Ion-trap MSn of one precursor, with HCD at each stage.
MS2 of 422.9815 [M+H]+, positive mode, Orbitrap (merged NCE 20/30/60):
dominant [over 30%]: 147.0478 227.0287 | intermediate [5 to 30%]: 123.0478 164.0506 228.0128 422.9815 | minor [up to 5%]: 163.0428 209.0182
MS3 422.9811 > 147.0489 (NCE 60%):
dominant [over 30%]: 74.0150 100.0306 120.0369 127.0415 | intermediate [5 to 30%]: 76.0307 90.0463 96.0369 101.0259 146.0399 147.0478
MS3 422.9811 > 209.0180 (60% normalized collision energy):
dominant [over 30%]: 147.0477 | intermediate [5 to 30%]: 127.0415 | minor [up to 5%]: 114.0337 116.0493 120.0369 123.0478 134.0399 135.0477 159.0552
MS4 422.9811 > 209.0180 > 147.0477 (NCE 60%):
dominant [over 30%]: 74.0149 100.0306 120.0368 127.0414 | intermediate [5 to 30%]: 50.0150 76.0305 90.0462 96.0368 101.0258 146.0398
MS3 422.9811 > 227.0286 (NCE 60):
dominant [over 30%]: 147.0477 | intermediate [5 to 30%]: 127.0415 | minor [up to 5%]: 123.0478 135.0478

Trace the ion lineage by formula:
C17H13BrFN2O3S+ -(C8H7BrNO3S)-> C9H6FN+
C17H13BrFN2O3S+ -(C8H7BrO2)-> C9H6FN2OS+ -(NOS)-> C9H6FN+
C17H13BrFN2O3S+ -(C8H5BrO)-> C9H8FN2O2S+
FORMULA: C17H12BrFN2O3S
SMILES: O=C(Cc1ccc(Br)cc1)NS(=O)(=O)c1ccc(F)c2ncccc12
